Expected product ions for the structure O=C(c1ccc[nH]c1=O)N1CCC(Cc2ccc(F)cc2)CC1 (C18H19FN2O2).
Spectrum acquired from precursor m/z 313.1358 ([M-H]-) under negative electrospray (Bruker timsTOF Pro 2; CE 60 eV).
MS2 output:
s (30-100%): [93.0217 [C5H3NO-], 94.0288 [C5H4NO-], 107.0375]
m (5-30%): [130.0297, 131.0375, 133.0466 [C9H6F-], 134.0262 [C7H4NO2-], 135.0609 [C9H8F-], 185.0068, 185.0728]
